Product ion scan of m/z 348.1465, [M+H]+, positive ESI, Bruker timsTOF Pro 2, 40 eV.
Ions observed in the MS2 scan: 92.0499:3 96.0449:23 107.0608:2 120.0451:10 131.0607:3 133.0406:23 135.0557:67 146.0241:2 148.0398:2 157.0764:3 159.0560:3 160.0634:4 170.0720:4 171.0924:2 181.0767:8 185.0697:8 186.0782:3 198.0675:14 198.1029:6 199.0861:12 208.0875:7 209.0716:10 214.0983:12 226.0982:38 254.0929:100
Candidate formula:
C19H17N5O2
Tentative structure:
O=C(Nc1ccncc1)c1cccc(NC(=O)c2n[nH]c3c2CCC3)c1
